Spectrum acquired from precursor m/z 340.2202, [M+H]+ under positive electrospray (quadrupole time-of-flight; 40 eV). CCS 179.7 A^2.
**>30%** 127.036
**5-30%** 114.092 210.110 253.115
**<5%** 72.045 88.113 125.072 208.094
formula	C18H27F2N3O
precursor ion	C18H28F2N3O+
smiles	CCCN(CC)C(=O)NC1CCN(Cc2ccc(F)c(F)c2)CC1
